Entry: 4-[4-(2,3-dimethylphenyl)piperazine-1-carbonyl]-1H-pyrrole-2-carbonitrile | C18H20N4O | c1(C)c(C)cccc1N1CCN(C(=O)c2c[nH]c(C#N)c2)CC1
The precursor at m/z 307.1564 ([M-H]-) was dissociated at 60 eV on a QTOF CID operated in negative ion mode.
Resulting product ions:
strong (>30%): 90.023 [C5H2N2-]
medium (5-30%): 91.030 [C5H3N2-] 104.039 [C6H4N2-] 116.025 [C6H2N3-] 118.017 [C6H2N2O-] 119.024 [C6H3N2O-] 146.035 [C7H4N3O-]
weak (<5%): 117.045 [C7H5N2-] 158.035 [C8H4N3O-] 160.050 [C8H6N3O-]
